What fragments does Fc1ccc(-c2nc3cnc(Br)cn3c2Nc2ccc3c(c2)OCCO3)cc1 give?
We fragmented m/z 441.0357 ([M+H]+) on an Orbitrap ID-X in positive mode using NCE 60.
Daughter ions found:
strong (>30%): 174.9501 183.9505 201.9610 279.9881
medium (5-30%): 104.0493 150.0548
weak (<5%): 94.0650 95.0489 106.0286 148.0554 158.9552 174.0589 277.9723
